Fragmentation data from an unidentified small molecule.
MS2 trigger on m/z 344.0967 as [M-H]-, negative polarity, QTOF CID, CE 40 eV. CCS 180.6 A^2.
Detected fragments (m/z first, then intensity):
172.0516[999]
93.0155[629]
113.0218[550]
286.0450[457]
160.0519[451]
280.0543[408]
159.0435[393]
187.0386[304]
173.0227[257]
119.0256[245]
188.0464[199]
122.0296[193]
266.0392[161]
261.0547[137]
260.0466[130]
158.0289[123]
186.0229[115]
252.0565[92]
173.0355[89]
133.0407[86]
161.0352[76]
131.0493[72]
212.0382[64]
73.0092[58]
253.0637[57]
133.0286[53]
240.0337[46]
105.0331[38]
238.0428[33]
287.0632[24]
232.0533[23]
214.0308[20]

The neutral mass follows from [M-H]- as 344.0967 + 1.0073 = 345.1040 Da.
76 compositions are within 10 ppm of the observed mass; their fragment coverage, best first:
C16H13F2N5O2 +0.7 ppm, 98%
C11H16F5N5S -2.0 ppm, 97%
C13H14F3N5O3 -2.6 ppm, 97%
Fragments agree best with C16H13F2N5O2, which has 12 rings plus double bonds and a +0.7 ppm error.
Explained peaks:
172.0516 C9H6N3O-, loss of C7H6F2N2O
160.0519 C8H6N3O-, loss of C8H6F2N2O
133.0286 C8H5O2-, loss of C8H7F2N5
113.0218 C6H3F2-, loss of C10H9N5O2
105.0331 C7H5O-, loss of C9H7F2N5O
Product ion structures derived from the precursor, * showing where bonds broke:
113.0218 *c1ccc(F)cc1F
105.0331 *c1ccc(OC)c(*)c1
Compound: COc1ccc(NC(=O)c2ccc(F)cc2F)cc1-n1nnnc1C; Formula: C16H13F2N5O2
